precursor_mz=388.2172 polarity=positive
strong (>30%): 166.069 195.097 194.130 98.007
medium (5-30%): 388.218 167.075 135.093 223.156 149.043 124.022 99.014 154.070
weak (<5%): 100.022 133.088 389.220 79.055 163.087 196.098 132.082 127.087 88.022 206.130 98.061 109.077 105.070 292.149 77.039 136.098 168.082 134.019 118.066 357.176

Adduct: [M+H]+
Candidate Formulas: C21H35Cl2NO (+0.9 ppm), C20H29N5OS (+1.7 ppm), C12H28ClF2N9O (+6.7 ppm); 54 CHNOPSFCl formulas within 10 ppm
Formula: C20H29N5OS
Fragments: 195.097 C10H15N2S+, 194.130 C10H16N3O+, 166.069 C9H12NS+, 135.093 C8H11N2+, 98.007 C4H4NS+
Rdbe: 9
Smiles: Cn1ncc(C2C(CNCc3cnc(C4CCCC4)s3)CC(=O)N2C)c1C
Instrument: Bruker timsTOF Pro 2
Collision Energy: stepped 20/40/60 eV
Ccs: 195.8
